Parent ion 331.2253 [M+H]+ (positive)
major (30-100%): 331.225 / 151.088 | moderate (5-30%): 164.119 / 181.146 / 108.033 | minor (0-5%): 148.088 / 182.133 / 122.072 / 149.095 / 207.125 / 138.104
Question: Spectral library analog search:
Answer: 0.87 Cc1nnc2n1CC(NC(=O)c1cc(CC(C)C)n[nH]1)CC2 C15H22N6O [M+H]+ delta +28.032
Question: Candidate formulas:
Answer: C14H27FN6O2 (+0.2 ppm), C16H30F4O2 (-0.5 ppm), C17H26N6O (+3.7 ppm), C17H34N2S2 (+5.1 ppm), C22H28F2 (+6.4 ppm); 17 CHNOPSFCl formulas within 10 ppm
Question: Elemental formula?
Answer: C17H26N6O
Question: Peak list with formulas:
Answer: 181.146 C9H17N4+, 164.119 C9H14N3+, 151.088 C8H11N2O+, 148.088 C8H10N3+
Question: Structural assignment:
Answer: CC(C)Cc1cc(C(=O)NC2CCc3nnc(C(C)C)n3C2)[nH]n1
Question: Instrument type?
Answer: Bruker timsTOF Pro 2
Question: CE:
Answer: 20/40/60 eV combined
Question: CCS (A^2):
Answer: 187.7
